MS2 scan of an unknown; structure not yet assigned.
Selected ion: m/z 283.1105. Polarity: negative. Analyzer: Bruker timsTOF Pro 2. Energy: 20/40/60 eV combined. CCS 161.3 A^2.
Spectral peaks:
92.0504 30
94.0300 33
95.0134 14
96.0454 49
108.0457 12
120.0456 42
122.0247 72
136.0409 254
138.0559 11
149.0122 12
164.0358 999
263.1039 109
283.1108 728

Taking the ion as [M-H]-, the neutral mass is 283.1105 + 1.0073 = 284.1178 Da.
Searched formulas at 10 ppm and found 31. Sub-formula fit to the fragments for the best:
C13H17FN2O4 +1.9 ppm, 100%
C9H16N8OS +3.5 ppm, 93%
C16H16N2O3 +5.9 ppm, 93%
C13H20N2O3S -5.9 ppm, 93%
C11H17ClN6O +8.9 ppm, 93%
Annotation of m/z 263.1039 as C13H15N2O4- requires C13H17FN2O4; C16H16N2O3 cannot supply it.
Formula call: C13H17FN2O4 | +1.9 ppm | RDBE 6
Fragment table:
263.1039 C13H15N2O4-, loss of hydrogen fluoride (FH)
164.0358 C8H6NO3-, loss of C5H10FNO
136.0409 C7H6NO2-, loss of C6H10FNO2
122.0247 C6H4NO2-, loss of C7H12FNO2
120.0456 C7H6NO-, loss of C6H10FNO3
96.0454 C5H6NO-, loss of C8H10FNO3
94.0300 C5H4NO-, loss of C8H12FNO3
The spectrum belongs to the C13H17FN2O4 compound C(=O)(Cn1c(C)cc(O)cc1=O)N1CC(F)CC1CO.
